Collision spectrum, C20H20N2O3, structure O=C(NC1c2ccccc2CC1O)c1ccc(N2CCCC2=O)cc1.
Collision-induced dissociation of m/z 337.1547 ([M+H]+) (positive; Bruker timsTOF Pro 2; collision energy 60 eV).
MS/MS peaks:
m/z 188.071 (100)[C11H10NO2+]  m/z 160.076 (98)[C10H10NO+]  m/z 105.070 (54)[C8H9+]  m/z 162.092 (44)[C10H12NO+]  m/z 115.055 (39)[C9H7+]  m/z 132.045 (37)[C8H6NO+]  m/z 120.045 (37)[C7H6NO+]  m/z 117.058 (31)[C8H7N+]
Collision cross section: 186.3
